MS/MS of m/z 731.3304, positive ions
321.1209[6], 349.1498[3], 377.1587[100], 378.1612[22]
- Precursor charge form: [2M+Na]+
- Theoretical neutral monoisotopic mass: 354.1692
- What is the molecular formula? C19H22N4O3
- Peak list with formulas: 377.1587 C19H22N4NaO3+
- Known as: 4-cyclopropyl-1-{[(2S)-1-(2,3-dihydro-1,4-benzodioxine-6-carbonyl)pyrrolidin-2-yl]methyl}-1H-1,2,3-triazole
- SMILES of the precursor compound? O=C(c1ccc2c(c1)OCCO2)N1CCCC1Cn1cc(C2CC2)nn1
- MS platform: Bruker timsTOF Pro 2
- Energy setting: 20/40/60 eV combined
- CCS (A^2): 268.2
